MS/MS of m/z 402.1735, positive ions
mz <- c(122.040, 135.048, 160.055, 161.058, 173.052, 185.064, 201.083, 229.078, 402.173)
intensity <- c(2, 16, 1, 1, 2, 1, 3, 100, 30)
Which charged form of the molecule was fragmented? [M+H]+. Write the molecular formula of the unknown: C23H20FN5O. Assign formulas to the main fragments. 229.078 C13H10FN2O+, 201.083 C12H10FN2+. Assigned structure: Cc1ccnn1-c1cccc(NC(=O)c2nn(-c3ccccc3F)c3c2CCC3)c1. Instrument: Bruker timsTOF Pro 2. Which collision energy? stepped 20/40/60 eV. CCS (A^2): 209.7.
